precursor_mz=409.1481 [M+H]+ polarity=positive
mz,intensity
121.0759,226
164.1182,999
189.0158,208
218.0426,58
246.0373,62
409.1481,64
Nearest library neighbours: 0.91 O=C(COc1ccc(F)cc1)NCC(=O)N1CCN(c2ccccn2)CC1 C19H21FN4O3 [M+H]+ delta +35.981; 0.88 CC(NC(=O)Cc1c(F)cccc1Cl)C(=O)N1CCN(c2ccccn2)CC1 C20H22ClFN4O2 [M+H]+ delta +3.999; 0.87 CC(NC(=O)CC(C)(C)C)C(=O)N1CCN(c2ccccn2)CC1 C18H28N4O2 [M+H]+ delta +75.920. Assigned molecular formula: C19H19F3N4O3. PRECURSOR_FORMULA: C19H20F3N4O3+. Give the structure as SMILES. O=C(NCC(=O)N1CCN(c2ccccn2)CC1)c1ccc(OC(F)(F)F)cc1. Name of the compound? N-{2-OXO-2-[4-(PYRIDIN-2-YL)PIPERAZIN-1-YL]ETHYL}-4-(TRIFLUOROMETHOXY)BENZAMIDE. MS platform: Orbitrap ID-X. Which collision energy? 30% (normalized).
